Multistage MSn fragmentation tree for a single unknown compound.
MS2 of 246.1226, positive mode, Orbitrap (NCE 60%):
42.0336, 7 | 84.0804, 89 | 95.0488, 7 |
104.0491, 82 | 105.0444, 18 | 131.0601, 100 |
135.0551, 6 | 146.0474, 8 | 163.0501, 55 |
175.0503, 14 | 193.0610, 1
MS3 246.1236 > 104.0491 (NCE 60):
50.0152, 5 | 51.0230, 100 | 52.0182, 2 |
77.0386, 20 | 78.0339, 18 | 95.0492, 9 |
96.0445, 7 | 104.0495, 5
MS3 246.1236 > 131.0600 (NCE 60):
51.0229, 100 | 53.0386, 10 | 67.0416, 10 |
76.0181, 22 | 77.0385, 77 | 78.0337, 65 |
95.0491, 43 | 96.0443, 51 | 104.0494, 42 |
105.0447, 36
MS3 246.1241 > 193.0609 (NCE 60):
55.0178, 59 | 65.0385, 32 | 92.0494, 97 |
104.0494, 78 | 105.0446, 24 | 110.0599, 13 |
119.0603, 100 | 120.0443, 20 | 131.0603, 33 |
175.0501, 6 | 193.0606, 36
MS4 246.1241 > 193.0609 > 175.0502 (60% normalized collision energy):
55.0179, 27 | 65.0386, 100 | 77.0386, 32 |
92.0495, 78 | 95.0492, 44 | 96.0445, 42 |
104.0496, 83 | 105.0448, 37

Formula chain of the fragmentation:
C13H16N3O2+ -(C5H9NO2)-> C8H7N2+
Q: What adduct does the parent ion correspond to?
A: [M+H]+
Q: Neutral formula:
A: C13H15N3O2
Q: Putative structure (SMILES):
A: O=C(O)c1cccn2cc(CN3CCCC3)nc12
